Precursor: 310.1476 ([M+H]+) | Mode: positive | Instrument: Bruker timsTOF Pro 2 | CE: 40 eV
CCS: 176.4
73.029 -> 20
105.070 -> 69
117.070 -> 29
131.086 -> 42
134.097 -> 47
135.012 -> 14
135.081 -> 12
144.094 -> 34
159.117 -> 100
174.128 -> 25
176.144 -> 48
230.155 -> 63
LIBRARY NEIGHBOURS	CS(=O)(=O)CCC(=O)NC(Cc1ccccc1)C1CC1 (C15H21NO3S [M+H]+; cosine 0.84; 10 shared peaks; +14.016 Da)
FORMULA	C16H23NO3S
PRECURSOR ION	C16H24NO3S+
SMILES	Cc1ccccc1C1CC(C)N(C(=O)CCS(C)(=O)=O)C1
